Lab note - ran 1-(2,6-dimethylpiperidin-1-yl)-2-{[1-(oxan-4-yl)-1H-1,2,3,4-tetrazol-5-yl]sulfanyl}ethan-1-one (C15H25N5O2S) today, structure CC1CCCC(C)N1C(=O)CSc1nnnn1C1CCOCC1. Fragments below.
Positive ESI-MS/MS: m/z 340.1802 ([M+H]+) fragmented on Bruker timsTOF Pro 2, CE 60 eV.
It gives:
67.0544  142
69.0703  298
70.0654  163
76.0221  653
95.0862  81
97.1020  162
102.0384  128
112.1132  999
114.1283  252
116.0539  118
140.1075  151
144.0844  233
Collision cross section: 184.1
